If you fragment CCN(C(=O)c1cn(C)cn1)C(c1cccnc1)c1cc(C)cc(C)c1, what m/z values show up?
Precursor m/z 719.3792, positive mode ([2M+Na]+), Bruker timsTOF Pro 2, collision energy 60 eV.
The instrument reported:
160.0481 84 C6H7N3NaO+
174.0634 160 C7H9N3NaO+
176.0796 41 C7H11N3NaO+
371.1850 999 C21H24N4NaO+
